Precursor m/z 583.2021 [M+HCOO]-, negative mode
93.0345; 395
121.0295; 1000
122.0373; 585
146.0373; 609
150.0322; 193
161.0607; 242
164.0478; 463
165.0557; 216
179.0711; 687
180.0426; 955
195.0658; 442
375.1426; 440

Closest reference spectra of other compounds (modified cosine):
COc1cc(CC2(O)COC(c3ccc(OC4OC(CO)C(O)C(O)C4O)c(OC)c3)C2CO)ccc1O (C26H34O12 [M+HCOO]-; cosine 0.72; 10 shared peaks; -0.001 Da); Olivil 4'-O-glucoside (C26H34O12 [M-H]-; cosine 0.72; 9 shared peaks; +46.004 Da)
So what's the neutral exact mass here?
538.2050
Anyone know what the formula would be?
C26H34O12
Exercise: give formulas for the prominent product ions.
195.0658 C10H11O4-, 180.0426 C9H8O4-, 179.0711 C10H11O3-, 164.0478 C9H8O3-, 146.0373 C9H6O2-, 122.0373 C7H6O2-, 121.0295 C7H5O2-, 93.0345 C6H5O-
Instrument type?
Orbitrap ID-X, MSn scans merged into one pseudo-MS2
Which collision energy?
stepped or merged NCE 15/20/40/60
